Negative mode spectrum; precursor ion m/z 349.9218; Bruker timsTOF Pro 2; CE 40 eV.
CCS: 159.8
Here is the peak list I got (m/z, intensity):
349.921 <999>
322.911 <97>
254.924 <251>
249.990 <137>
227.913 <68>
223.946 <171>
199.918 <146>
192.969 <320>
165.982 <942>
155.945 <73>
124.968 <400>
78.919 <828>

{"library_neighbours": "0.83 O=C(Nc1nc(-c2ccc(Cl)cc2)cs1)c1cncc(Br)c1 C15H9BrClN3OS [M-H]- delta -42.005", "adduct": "[M-H]-", "neutral_mass": "350.9289", "formula": "C10H5BrF3N3OS", "fragments": "249.990 C10H2F2N3OS-; 192.969 C5F3N2OS-; 165.982 C4HF3N2S-; 155.945 C5H3BrN-; 78.919 Br-", "diagnostic_ions": "78.919 = bromide", "rdbe": "8", "groups": "amide; pyridine; thiazole; trifluoromethyl; aryl bromide", "smiles": "c1(NC(=O)c2cncc(Br)c2)nc(C(F)(F)F)cs1", "name": "5-bromo-N-[4-(trifluoromethyl)-1,3-thiazol-2-yl]pyridine-3-carboxamide"}
